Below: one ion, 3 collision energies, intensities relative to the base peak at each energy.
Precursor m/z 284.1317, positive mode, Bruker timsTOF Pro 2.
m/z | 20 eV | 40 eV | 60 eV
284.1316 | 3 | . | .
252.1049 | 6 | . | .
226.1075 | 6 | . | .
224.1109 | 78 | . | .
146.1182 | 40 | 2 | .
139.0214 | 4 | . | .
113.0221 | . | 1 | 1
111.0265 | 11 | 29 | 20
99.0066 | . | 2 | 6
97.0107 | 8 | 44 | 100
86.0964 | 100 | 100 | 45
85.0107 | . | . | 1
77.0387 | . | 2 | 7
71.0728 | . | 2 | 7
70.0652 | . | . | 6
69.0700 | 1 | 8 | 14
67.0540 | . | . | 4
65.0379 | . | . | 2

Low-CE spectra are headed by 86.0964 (C5H12N+); high-CE spectra are headed by 97.0107 (C5H5S+).
1. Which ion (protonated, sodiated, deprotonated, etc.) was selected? [M+H]+
2. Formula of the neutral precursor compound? C14H21NO3S
3. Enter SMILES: COC(=O)C(NC(=O)CCc1ccsc1)C(C)(C)C
4. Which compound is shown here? methyl 3,3-dimethyl-2-[3-(thiophen-3-yl)propanamido]butanoate
